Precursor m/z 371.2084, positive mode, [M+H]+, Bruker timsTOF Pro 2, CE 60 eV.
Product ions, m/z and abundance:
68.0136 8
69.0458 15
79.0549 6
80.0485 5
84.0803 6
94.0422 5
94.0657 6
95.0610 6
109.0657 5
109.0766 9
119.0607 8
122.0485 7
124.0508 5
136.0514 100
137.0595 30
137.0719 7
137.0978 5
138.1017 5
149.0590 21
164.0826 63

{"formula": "C20H26N4O3", "smiles": "COc1ccc2c(c1)OC(C)(C)CN(C(=O)Nc1cn(C)nc1C1CC1)C2"}
